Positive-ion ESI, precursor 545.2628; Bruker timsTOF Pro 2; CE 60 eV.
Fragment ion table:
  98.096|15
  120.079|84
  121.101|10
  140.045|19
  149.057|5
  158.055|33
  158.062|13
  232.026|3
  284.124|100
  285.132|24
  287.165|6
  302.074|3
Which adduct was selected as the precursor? [2M+Na]+. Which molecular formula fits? C15H19NO3. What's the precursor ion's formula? C30H38N2NaO6+. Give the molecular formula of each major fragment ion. 284.124 C15H19NNaO3+, 149.057 C7H10NaO2+, 140.045 C8H7NNa+, 120.079 C6H11NNa+, 98.096 C6H12N+. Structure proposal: Cc1ccccc1C(=O)NC1(C(=O)O)CCCCC1.
